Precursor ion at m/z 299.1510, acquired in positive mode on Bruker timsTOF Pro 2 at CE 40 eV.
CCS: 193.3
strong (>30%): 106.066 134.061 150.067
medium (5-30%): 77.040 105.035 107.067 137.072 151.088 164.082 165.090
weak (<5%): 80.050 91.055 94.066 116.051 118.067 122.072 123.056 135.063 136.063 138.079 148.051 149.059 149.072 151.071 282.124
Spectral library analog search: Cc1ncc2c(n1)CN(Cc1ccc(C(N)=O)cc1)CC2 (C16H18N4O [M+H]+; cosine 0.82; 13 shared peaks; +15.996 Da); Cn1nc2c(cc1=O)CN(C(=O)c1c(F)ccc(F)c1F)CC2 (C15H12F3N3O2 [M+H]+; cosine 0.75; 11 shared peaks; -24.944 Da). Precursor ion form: [M+H]+. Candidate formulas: C16H18N4O2 (+2.5 ppm), C14H23N2O3P (-3.0 ppm), C9H15FN10O (+7.7 ppm), C9H23FN6S2 (+9.3 ppm); 29 CHNOPSFCl formulas within 10 ppm. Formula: C16H18N4O2. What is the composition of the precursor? C16H19N4O2+. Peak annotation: 164.082 C8H10N3O+; 151.088 C8H11N2O+; 150.067 C7H8N3O+; 137.072 C7H9N2O+; 134.061 C8H8NO+; 106.066 C7H8N+; 105.035 C7H5O+; 77.040 C6H5+. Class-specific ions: 105.035 = benzoyl; 77.040 = phenyl. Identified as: 4-({3-methoxy-5H,6H,7H,8H-pyrido[4,3-c]pyridazin-6-yl}methyl)benzamide. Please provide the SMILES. COc1cc2c(nn1)CCN(Cc1ccc(C(N)=O)cc1)C2.
